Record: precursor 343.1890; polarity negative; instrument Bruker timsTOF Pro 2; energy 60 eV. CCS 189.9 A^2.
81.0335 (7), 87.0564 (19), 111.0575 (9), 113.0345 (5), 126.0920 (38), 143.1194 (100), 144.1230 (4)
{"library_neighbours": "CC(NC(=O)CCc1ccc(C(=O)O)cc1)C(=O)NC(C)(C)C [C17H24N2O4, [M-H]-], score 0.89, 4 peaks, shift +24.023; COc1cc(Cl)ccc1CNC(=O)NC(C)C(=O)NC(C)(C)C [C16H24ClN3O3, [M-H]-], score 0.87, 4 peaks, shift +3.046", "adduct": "[M-H]-", "neutral_mass": "344.1961", "formula": "C17H24N6O2", "smiles": "CC(NC(=O)Nc1cnn(Cc2ccccn2)c1)C(=O)NC(C)(C)C"}
